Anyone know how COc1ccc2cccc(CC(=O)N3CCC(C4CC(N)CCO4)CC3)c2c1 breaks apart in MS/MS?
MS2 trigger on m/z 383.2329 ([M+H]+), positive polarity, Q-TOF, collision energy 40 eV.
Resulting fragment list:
74.060:5 96.082:35 112.112:8 114.092:10 138.128:6 150.129:3 156.139:2 168.139:59 171.081:100 185.165:62 225.128:4 312.161:2 366.208:3 383.235:3
Collision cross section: 192.4
